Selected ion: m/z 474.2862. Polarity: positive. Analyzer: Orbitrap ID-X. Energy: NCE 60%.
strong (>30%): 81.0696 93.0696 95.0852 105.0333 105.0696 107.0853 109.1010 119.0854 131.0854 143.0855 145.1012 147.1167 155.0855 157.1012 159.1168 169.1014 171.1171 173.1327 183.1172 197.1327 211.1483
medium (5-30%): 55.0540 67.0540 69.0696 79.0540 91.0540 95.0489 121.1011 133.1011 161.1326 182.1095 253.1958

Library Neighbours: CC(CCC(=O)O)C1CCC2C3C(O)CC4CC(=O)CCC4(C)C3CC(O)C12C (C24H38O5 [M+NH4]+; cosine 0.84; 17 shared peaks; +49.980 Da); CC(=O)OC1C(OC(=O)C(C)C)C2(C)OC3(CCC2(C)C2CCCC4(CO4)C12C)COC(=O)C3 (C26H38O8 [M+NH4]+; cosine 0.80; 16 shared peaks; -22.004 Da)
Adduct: [M+NH4]+
Candidate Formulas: C15H34ClF5N8 (+1.9 ppm), C27H36O6 (+2.6 ppm), C20H36F4N4OS (-4.9 ppm); 60 CHNOPSFCl formulas within 5 ppm
Formula: C27H36O6
Fragments: 197.1327 C15H17+; 109.1010 C8H13+; 107.0853 C8H11+; 105.0333 C7H5O+; 93.0696 C7H9+
Class: Prenol lipids / Diterpenoids
Np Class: Terpenoids; Diterpenoids
Groups: carboxylic acid, ester, alcohol, benzene ring
Smiles: C=C1C(O)C(OC(=O)c2ccccc2)C2C(C)(C(=O)O)CCCC2(C)C1CCC(C)=CCO
Reported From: Scoparia dulcis
